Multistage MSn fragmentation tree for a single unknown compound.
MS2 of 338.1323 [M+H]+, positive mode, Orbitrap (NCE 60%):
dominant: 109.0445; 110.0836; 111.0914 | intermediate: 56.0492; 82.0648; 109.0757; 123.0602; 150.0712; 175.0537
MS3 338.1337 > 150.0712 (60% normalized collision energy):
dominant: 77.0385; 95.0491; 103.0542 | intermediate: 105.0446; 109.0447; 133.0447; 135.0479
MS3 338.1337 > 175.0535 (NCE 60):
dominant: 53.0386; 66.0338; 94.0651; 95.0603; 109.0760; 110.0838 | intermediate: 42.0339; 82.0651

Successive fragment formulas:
C16H21FN3O2S+ -(C7H12N2O2S)-> C9H9FN+
C16H21FN3O2S+ -(C10H10FN)-> C6H11N2O2S+
- Molecular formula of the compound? C16H20FN3O2S
- Give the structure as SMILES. Cc1nn(C)c(C)c1S(=O)(=O)N(Cc1ccccc1F)C1CC1
